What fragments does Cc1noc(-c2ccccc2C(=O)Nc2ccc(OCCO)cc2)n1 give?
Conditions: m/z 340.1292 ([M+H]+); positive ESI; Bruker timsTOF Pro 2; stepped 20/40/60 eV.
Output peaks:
90.034,0.13;102.034,0.22;130.030,0.45;131.061,0.05;165.055,0.05;187.051,1.00
